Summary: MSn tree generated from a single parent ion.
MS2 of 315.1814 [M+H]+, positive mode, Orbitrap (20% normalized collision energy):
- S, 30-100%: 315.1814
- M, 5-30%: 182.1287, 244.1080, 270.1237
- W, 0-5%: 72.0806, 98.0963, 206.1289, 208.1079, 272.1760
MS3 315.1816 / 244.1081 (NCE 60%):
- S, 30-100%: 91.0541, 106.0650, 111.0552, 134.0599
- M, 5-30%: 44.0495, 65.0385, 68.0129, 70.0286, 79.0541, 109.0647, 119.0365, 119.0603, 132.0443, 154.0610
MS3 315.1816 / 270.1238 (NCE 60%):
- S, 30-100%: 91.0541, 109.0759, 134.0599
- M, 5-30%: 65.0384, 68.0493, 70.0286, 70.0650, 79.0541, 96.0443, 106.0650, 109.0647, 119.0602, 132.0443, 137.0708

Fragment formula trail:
C17H23N4O2+, minus C4H9N gives C13H14N3O2+
C17H23N4O2+, minus C2H7N gives C15H16N3O2+
Q: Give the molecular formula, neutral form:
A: C17H22N4O2
Q: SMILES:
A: CCN1CCN(c2cc(=O)n(-c3cccc(C)c3)c(=O)[nH]2)CC1
Q: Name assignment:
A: 6-(4-ethylpiperazin-1-yl)-3-(3-methylphenyl)-1,2,3,4-tetrahydropyrimidine-2,4-dione
